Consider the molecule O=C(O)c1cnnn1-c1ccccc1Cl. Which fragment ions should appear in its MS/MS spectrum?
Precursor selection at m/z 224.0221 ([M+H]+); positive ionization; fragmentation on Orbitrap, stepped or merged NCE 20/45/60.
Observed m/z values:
strong (>30%): 224.0219 [C9H7ClN3O2+]
medium (5-30%): 117.0571 75.0226 [C6H3+] 138.0103 89.0382 139.0055 129.0098 90.0460 125.0150 [C7H6Cl+] 112.0072 [C6H5Cl+] 180.0323 [C8H7ClN3+]
weak (<5%): 98.9993
